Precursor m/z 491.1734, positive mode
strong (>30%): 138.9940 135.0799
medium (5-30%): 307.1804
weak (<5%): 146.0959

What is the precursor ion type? [M+H]+
Formula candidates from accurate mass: C28H27ClN2O4 (+0.4 ppm), C11H31Cl2F2N10O3P (-0.4 ppm), C20H33F3O6S2 (-1.9 ppm), C18H22N10O7 (-2.4 ppm), C22H36ClN2O2PS2 (+3.4 ppm); 188 CHNOPSFCl formulas within 5 ppm
Neutral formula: C28H27ClN2O4
Rings/DBs: 16
Suggested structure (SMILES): CCc1ccc(N2C(=O)CC(N(CCc3ccc(OC)cc3)C(=O)c3ccc(Cl)cc3)C2=O)cc1
What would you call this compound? 4-chloro-N-[1-(4-ethylphenyl)-2,5-dioxopyrrolidin-3-yl]-N-[2-(4-methoxyphenyl)ethyl]benzamide
Instrument: Orbitrap ID-X
Energy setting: NCE 30%
